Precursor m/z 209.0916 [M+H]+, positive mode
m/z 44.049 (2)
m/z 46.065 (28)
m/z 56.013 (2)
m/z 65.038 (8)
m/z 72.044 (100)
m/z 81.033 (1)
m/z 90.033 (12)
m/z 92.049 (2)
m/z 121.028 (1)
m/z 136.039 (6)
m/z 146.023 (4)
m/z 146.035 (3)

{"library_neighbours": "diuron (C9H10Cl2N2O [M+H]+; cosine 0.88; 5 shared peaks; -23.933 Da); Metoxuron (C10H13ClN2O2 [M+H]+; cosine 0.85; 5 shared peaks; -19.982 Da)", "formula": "C10H12N2O3", "smiles": "CN(C)C(=O)Nc1cccc(C(=O)O)c1", "instrument": "Orbitrap ID-X", "collision_energy": "NCE 60%"}
